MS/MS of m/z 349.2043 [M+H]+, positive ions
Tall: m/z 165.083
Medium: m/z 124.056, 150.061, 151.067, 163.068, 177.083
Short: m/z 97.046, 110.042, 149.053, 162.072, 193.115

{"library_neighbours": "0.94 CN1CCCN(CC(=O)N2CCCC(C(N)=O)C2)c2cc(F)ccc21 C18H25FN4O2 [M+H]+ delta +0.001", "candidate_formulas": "C19H29N2O2P (+1.0 ppm), C18H25FN4O2 (+2.5 ppm), C13H25F5N4O (+6.2 ppm), C21H32S2 (+7.1 ppm); 33 CHNOPSFCl formulas within 10 ppm", "formula": "C18H25FN4O2", "name": "2-(8-fluoro-5-methyl-2,3,4,5-tetrahydro-1H-1,5-benzodiazepin-1-yl)-N-(2-oxoazepan-3-yl)acetamide", "smiles": "CN1CCCN(CC(=O)NC2CCCCNC2=O)c2cc(F)ccc21", "instrument": "Bruker timsTOF Pro 2", "collision_energy": "60 eV", "ccs": "185.3"}
